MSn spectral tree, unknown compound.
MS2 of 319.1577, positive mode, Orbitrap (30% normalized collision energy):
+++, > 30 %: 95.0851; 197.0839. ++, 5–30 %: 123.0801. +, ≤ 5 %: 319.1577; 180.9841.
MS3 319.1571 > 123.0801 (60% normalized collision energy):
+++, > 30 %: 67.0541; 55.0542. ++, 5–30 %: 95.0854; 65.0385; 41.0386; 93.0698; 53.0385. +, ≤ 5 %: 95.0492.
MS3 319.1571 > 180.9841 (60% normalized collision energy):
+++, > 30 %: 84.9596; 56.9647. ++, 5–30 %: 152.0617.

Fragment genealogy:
C18H24ClN2O+ -(C10H13ClN2)-> C8H11O+
adduct	[M+H]+
formula	C18H23ClN2O
smiles	O=C(C1CC2CCC1C2)N1CCN(c2cccc(Cl)c2)CC1
